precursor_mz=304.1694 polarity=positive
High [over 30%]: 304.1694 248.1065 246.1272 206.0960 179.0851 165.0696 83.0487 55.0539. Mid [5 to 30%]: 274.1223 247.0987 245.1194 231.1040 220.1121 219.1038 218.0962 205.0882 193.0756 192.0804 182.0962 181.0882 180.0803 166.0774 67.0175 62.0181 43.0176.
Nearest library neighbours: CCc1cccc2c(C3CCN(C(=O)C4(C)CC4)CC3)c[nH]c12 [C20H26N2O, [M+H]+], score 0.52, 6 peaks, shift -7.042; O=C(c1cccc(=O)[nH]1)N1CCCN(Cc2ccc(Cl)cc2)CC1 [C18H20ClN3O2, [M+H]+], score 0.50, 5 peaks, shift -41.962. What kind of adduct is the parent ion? [M+H]+. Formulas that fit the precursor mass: C13H22F5NO (-0.1 ppm), C21H21NO (-0.6 ppm), C11H19F2N7O (+0.7 ppm), C13H25N3O3S (+1.5 ppm), C13H23ClFN5 (-1.6 ppm); 10 CHNOPSFCl formulas within 5 ppm. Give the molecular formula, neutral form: C21H21NO. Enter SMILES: CC1(C)CC(=O)C=C(Nc2ccc3c(c2)Cc2ccccc2-3)C1. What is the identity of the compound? 3-(9H-fluoren-2-ylamino)-5,5-dimethylcyclohex-2-en-1-one. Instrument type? Orbitrap ID-X. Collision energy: NCE 60.
